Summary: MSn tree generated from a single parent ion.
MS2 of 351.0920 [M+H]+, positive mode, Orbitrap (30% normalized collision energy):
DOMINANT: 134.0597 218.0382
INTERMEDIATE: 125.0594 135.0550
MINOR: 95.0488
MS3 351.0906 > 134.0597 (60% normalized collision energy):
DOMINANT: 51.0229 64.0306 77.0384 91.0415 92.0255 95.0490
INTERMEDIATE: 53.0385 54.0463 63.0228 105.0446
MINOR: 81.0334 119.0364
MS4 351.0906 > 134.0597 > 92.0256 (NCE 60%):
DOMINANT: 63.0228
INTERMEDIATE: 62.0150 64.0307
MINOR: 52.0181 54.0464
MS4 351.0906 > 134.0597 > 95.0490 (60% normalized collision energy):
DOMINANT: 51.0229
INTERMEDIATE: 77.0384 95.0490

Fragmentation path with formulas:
C18H15N4O2S+ -(C10H7N3OS)-> C8H8NO+ -(C2H4N)-> C6H4O+
C18H15N4O2S+ -(C10H7N3OS)-> C8H8NO+ -(C2HN)-> C6H7O+
{"formula": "C18H14N4O2S", "name": "4-[3-(1-benzofuran-2-yl)-5,6-dihydro[1,2,4]triazolo[3,4-b][1,3,4]thiadiazol-6-yl]phenyl methyl ether", "smiles": "COc1ccc(C2Nn3c(nnc3-c3cc4ccccc4o3)S2)cc1"}
